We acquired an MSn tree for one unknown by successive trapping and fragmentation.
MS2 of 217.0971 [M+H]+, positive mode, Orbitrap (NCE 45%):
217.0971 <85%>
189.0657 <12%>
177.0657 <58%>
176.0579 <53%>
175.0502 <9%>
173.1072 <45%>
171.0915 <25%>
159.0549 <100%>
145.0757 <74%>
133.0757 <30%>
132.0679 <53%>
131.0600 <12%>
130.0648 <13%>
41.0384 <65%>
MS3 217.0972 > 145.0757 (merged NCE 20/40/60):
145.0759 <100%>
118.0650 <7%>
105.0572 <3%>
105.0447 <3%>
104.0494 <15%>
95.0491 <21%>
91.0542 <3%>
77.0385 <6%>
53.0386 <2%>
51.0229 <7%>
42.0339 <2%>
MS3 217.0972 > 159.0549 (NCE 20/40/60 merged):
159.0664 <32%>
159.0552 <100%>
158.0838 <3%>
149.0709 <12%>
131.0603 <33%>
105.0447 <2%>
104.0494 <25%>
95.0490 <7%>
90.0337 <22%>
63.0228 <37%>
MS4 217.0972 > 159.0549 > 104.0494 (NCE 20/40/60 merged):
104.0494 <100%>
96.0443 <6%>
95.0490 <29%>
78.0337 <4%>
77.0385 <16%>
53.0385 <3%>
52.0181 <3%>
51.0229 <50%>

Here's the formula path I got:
C12H13N2O2+ -(C3H4O2)-> C9H9N2+
C12H13N2O2+ -(C3H6O)-> C9H7N2O+ -(C2HNO)-> C7H6N+
FORMULA: C12H12N2O2
SMILES: Cc1nc2cc(C(=O)O)ccc2n1C1CC1
